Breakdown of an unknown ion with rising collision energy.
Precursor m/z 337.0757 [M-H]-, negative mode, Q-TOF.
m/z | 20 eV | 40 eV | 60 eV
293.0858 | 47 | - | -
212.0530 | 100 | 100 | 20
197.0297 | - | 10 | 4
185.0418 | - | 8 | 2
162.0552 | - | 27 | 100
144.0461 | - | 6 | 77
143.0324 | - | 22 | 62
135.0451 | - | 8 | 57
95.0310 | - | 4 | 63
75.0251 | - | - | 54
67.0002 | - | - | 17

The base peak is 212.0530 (C10H8F2NO2-) when the collision energy is low and 162.0552 (C9H8NO2-) when it is high.
Assigned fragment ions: 293.0858 C13H11F2N4O2-, 212.0530 C10H8F2NO2-, 162.0552 C9H8NO2-, 143.0324 C7H5F2O-, 135.0451 C8H7O2-, 67.0002 CHF2O-. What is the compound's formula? C14H12F2N4O4. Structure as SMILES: O=C(O)C1Cn2cnnc2CN1C(=O)c1cccc(OC(F)F)c1.
